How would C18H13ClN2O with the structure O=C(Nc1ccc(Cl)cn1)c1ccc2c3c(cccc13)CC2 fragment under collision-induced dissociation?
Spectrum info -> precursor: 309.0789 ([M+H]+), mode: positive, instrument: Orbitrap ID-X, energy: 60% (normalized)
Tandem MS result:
130.0051	3
152.0619	6	C12H8+
153.0697	11	C12H9+
171.0803	28
181.0649	100	C13H9O+
181.0788	16
